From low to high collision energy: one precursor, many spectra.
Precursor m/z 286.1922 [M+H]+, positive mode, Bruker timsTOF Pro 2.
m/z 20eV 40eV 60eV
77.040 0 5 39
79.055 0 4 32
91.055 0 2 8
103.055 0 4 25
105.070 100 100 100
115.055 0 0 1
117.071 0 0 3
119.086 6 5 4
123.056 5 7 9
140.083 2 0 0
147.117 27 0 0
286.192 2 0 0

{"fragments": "147.117 C11H15+, 105.070 C8H9+, 103.055 C8H7+, 79.055 C6H7+, 77.040 C6H5+", "formula": "C17H23N3O", "smiles": "Cc1cc(C(=O)NCc2ccccc2CC(C)C)nn1C"}
